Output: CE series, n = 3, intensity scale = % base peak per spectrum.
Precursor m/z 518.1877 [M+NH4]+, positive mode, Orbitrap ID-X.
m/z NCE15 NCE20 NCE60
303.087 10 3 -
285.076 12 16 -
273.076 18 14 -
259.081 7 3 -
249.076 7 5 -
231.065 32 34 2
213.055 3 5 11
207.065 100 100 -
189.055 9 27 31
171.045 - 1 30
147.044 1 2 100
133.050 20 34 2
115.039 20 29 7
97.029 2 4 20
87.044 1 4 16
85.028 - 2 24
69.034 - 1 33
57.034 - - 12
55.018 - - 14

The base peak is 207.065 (C11H11O4+) when the collision energy is low and 147.044 (C9H7O2+) when it is high.
{"fragments": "303.087 C16H15O6+, 285.076 C16H13O5+, 273.076 C15H13O5+, 231.065 C13H11O4+, 213.055 C13H9O3+, 207.065 C11H11O4+, 189.055 C11H9O3+, 171.045 C11H7O2+", "formula": "C22H28O13", "class": "Organic oxygen compounds > Organooxygen compounds > Carbohydrates and carbohydrate conjugates", "smiles": "O=C(O)CCc1cc2ccoc2cc1OC1OC(COC2OCC(O)(CO)C2O)C(O)C(O)C1O"}
